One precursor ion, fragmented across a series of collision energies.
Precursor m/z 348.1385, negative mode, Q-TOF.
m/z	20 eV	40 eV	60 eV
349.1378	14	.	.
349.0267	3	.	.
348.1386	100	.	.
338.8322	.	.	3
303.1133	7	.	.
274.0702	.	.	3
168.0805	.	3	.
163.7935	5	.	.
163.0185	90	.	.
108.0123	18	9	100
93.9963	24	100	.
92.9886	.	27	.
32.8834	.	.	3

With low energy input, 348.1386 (C17H22N3O3S-) is the prominent product ion; with high energy input, 108.0123 (C2H6NO2S-) is.
1. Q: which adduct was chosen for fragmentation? [M-H]-
2. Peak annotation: 163.0185 C4H7N2O3S-; 108.0123 C2H6NO2S-; 93.9963 CH4NO2S-; 92.9886 CH3NO2S-
3. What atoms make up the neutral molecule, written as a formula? C17H23N3O3S
4. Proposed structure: CNS(=O)(=O)CCNC(=O)N1C2C=C(c3ccccc3)CC1CC2
5. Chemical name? N-[2-(methylsulfamoyl)ethyl]-3-phenyl-8-azabicyclo[3.2.1]oct-2-ene-8-carboxamide
